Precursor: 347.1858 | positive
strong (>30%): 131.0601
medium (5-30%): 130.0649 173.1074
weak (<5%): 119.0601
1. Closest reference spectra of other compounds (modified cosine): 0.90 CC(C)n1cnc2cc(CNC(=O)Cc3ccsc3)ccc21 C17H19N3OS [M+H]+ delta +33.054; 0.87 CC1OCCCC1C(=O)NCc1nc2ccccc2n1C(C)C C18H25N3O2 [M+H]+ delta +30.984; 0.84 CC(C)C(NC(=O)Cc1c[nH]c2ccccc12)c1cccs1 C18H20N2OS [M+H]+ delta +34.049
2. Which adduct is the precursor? [M+H]+
3. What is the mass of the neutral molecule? 346.1794
4. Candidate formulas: C13H26N6O3S (-0.5 ppm), C21H30S2 (-1.1 ppm), C21H22N4O (-2.4 ppm); 22 CHNOPSFCl formulas within 5 ppm
5. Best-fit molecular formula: C21H22N4O
6. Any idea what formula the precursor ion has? C21H23N4O+
7. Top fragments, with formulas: 173.1074 C11H13N2+, 131.0601 C8H7N2+, 130.0649 C9H8N+, 119.0601 C7H7N2+
8. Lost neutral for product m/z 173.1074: C10H10N2O
9. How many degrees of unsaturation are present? 13
10. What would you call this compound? 2-(1H-INDOL-3-YL)-N-{[1-(PROPAN-2-YL)-1H-1,3-BENZODIAZOL-5-YL]METHYL}ACETAMIDE
11. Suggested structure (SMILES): CC(C)n1cnc2cc(CNC(=O)Cc3c[nH]c4ccccc34)ccc21
12. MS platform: Orbitrap ID-X
13. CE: 60% (normalized)
